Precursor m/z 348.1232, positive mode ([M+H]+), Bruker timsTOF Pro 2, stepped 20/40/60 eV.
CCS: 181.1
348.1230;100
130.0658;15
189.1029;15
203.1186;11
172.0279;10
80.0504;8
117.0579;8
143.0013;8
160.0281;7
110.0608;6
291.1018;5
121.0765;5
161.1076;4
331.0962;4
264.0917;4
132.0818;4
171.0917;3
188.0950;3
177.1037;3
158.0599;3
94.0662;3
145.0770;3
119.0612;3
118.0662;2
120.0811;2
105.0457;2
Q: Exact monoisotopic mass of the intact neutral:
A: 347.1149
Q: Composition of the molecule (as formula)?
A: C16H18ClN5O2
Q: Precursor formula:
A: C16H19ClN5O2+
Q: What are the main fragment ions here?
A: 189.1029 C11H13N2O+; 172.0279 C6H7ClN3O+; 160.0281 C5H7ClN3O+; 143.0013 C5H4ClN2O+; 130.0658 C9H8N+; 117.0579 C8H7N+; 110.0608 C6H8NO+; 80.0504 C5H6N+
Q: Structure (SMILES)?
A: COc1ncc(Cl)c(NCC2CC(=O)N(C)C2c2ccncc2)n1
